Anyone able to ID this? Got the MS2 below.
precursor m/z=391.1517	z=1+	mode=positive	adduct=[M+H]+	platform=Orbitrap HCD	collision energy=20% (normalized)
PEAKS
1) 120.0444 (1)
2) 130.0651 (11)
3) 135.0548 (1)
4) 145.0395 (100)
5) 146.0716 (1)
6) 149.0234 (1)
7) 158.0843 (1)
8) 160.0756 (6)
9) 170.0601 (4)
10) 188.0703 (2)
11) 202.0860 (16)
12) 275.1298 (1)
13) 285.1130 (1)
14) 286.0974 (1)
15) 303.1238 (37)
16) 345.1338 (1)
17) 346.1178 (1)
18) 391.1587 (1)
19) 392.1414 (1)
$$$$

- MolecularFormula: C20H18N6O3
- Translate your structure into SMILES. COC(=O)C(Cc1c[nH]c2ccccc12)NC(=O)c1cccc(-n2cnnn2)c1
